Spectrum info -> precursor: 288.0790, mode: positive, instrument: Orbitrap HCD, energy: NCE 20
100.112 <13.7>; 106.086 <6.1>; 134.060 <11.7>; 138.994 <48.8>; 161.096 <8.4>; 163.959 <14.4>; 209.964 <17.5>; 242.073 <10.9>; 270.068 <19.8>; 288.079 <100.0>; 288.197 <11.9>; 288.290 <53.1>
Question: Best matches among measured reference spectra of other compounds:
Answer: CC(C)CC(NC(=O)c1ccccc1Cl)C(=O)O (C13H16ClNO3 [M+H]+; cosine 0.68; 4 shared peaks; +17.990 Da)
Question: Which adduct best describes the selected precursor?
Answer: [M+H]+
Question: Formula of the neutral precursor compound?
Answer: C16H14ClNO2
Question: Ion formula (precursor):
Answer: C16H15ClNO2+
